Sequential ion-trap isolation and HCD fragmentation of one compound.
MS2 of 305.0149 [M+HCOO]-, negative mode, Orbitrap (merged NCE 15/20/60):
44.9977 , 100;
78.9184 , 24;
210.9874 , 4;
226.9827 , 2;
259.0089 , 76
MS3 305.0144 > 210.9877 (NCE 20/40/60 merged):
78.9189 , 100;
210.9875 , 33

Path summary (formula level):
C10H14BrN2O4- -(C2H6O4)-> C8H8BrN2-
{"formula": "C9H13BrN2O2", "smiles": "Cc1nc(NC(CO)CO)ccc1Br"}
